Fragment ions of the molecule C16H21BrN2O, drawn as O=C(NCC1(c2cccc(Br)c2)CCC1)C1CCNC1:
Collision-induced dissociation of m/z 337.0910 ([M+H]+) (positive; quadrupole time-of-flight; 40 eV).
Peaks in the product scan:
> 30 %: 70.0655 [C4H8N+] 86.0604 [C4H8NO+] 98.0603 [C5H8NO+] 168.9653 [C7H6Br+]
5–30 %: 144.0936 [C11H12+] 223.0120 [C11H12Br+]
Collision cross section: 171.7
